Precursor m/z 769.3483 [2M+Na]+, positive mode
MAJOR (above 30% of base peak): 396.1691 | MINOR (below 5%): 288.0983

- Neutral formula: C23H23N3O2
- Which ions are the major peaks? 396.1691 C23H23N3NaO2+
- MS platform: Bruker timsTOF Pro 2
- Energy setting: 60 eV
- CCS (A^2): 271.1
